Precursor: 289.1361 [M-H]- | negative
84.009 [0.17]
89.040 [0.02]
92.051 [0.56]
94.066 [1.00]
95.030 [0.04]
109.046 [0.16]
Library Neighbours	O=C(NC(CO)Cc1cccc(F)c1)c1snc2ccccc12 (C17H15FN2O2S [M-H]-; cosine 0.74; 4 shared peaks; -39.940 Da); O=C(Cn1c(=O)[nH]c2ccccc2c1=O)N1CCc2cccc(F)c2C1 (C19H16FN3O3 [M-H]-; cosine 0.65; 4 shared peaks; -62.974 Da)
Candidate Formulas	C7H21F2N6O2P (+0.7 ppm), C16H19FN2O2 (+1.1 ppm), C14H24FO3P (-4.6 ppm), C15H24ClFO2 (-5.2 ppm); 19 CHNOPSFCl formulas within 10 ppm
Formula	C16H19FN2O2
Smiles	N#CC1(C(=O)NC(CO)Cc2ccc(F)cc2)CCCC1
Instrument	Bruker timsTOF Pro 2
Collision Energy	40 eV
Ccs	168.7
